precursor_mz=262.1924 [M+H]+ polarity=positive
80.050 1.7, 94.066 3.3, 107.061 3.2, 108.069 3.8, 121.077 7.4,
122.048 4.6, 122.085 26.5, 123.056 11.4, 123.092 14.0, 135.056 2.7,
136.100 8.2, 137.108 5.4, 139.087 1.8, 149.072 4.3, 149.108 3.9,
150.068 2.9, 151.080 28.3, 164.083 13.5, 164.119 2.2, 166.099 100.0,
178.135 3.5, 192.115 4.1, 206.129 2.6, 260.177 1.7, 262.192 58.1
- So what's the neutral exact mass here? 261.1841
- Top-ranked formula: C15H23N3O
- Major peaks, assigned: 166.099 C8H12N3O+; 123.092 C7H11N2+; 122.085 C7H10N2+
- Proposed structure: CC1CCC(C)(C)N1C(=O)c1ccnc(N(C)C)c1
- What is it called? N,N-dimethyl-4-(2,2,5-trimethylpyrrolidine-1-carbonyl)pyridin-2-amine
- Which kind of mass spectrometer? Bruker timsTOF Pro 2
- CE: 40 eV
